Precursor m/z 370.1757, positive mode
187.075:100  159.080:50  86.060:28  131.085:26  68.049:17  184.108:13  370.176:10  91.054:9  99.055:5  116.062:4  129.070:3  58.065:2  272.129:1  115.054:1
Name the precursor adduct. [M+H]+
Formulas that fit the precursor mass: C12H27N5O6S (+0.6 ppm), C20H23N3O4 (-1.2 ppm), C11H25FN7O4P (-1.5 ppm), C14H24N7O3P (+1.6 ppm), C13H28FN5O2S2 (+4.3 ppm); 32 CHNOPSFCl formulas within 5 ppm
Formula: C20H23N3O4
SMILES: CCc1nnc(C2CC(O)CN2C(=O)Cc2coc3cc(C)c(C)cc23)o1
MS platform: Orbitrap ID-X
Which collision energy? stepped or merged NCE 15/20/60
